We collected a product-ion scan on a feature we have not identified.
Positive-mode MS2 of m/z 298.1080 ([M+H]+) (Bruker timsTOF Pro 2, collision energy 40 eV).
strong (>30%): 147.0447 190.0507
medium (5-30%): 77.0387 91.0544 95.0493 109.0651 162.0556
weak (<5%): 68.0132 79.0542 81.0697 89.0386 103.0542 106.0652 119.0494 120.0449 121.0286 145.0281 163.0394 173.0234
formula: C17H15NO4
smiles: CC(NC(=O)c1cc(=O)c2ccccc2o1)c1ccc(C)o1
